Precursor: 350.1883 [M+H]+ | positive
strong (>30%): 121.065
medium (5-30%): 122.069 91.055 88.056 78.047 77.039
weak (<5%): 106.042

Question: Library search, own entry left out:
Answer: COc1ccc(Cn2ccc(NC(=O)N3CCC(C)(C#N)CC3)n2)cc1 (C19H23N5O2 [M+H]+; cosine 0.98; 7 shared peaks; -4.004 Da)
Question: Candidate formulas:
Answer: C18H24FN3O3 (+2.4 ppm), C18H27N3O2S (-3.9 ppm), C16H21F2N7 (-4.7 ppm), C15H25F6NO (-8.6 ppm), C23H24FNO (-9.1 ppm); 39 CHNOPSFCl formulas within 10 ppm
Question: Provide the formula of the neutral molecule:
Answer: C18H24FN3O3
Question: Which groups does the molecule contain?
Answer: amide; methoxy; tertiary amine; benzene ring; pyrrolidine
Question: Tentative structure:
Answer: COc1ccc(CN(C(=O)CN2CC(F)CC2C(N)=O)C2CC2)cc1
Question: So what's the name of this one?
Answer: (2S,4R)-1-({cyclopropyl[(4-methoxyphenyl)methyl]carbamoyl}methyl)-4-fluoropyrrolidine-2-carboxamide
Question: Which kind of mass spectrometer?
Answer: Bruker timsTOF Pro 2
Question: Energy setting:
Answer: 60 eV
Question: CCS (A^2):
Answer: 185.2
